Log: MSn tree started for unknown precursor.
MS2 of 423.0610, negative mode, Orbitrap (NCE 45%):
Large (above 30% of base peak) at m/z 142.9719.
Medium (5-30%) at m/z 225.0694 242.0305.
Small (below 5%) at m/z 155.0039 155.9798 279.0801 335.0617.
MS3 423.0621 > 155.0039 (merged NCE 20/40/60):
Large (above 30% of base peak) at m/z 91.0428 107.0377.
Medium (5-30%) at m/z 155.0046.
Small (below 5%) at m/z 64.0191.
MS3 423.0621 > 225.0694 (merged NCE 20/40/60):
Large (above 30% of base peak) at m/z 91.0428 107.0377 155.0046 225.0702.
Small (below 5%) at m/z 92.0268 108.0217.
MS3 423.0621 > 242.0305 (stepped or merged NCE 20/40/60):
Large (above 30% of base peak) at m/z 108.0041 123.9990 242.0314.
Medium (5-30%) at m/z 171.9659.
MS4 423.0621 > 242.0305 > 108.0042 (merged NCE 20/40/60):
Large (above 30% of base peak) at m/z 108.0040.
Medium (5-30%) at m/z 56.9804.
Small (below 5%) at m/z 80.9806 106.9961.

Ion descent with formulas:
C19H20ClN2O3S2- -(C13H15ClNOS)-> C6H5NO2S-
{"adduct": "[M-H]-", "formula": "C19H21ClN2O3S2", "smiles": "CC(Sc1ccc(Cl)cc1)C(=O)Nc1ccc(S(=O)(=O)N2CCCC2)cc1"}
